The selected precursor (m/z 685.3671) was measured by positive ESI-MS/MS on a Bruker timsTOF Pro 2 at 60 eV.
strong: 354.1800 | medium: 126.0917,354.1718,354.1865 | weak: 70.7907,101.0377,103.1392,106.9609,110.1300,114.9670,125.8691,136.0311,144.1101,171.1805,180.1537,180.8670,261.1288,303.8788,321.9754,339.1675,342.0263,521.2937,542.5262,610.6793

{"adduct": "[2M+Na]+", "formula": "C18H25N3O3", "groups": "amide, tertiary amine, benzene ring", "smiles": "NC(=O)CN1CCCN(C(=O)COc2ccc3c(c2)CCC3)CC1"}
